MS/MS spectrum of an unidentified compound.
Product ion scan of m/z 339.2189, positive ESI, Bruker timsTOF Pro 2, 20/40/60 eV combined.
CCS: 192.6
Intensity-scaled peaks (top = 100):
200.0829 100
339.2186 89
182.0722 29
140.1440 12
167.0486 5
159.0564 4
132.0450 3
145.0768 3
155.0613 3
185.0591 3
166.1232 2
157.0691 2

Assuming [M+H]+, subtracting the adduct gives 339.2189 - 1.0073 = 338.2116 Da for the neutral.
Mass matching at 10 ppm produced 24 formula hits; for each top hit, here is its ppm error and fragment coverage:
C12H28ClFN8 +2.0 ppm, 71%
C20H26N4O +2.8 ppm, 99%
C10H24F2N10O +4.0 ppm, 85%
C17H30N4OS -7.1 ppm, 14%
Since C20H26N4O explains more fragment intensity than any rival, it was chosen (+2.8 ppm, RDBE 10).
Assigned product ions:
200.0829 C11H10N3O+, loss of C9H17N
182.0722 C11H8N3+, loss of C9H19NO
155.0613 C10H7N2+, loss of C10H20N2O
145.0768 C9H9N2+, loss of C11H18N2O
140.1440 C9H18N+, loss of C11H9N3O
Pieces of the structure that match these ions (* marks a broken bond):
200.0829 *C(=O)Nc1cn(C)nc1-c1ccccc1
155.0613 *c1cn(C)nc1-c1ccccc1
145.0768 *c1cn(*)nc1-c1ccccc1
140.1440 *N1CCC2(CCCCC2)C1
The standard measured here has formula C20H26N4O and structure Cn1cc(NC(=O)N2CCC3(CCCCC3)C2)c(-c2ccccc2)n1.
